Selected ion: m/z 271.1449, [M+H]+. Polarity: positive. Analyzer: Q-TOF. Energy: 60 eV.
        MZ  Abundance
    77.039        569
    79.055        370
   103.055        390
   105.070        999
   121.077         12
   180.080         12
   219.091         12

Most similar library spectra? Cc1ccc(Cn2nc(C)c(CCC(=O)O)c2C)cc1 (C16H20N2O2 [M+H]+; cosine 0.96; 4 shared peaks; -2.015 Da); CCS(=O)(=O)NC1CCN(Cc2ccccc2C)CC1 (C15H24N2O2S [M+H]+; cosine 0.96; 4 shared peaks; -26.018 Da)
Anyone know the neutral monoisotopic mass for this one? 270.1368
What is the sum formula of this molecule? C16H18N2O2
Major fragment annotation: 105.070 C8H9+; 103.055 C8H7+; 79.055 C6H7+; 77.039 C6H5+
Structure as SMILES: Cc1ccccc1CNc1ccccc1NC(=O)CO
